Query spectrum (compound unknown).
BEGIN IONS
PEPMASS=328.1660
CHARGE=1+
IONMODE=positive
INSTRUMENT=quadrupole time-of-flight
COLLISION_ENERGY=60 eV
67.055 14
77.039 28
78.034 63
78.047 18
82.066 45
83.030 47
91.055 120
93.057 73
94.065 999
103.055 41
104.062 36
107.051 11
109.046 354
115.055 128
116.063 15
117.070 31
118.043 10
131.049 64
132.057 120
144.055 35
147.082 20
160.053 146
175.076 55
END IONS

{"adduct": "[M+H]+", "formula": "C18H21N3O3", "smiles": "COc1cccc2cc(C(C)NC(=O)NCc3cccn3C)oc12", "name": "3-[1-(7-methoxy-1-benzofuran-2-yl)ethyl]-1-[(1-methyl-1H-pyrrol-2-yl)methyl]urea"}
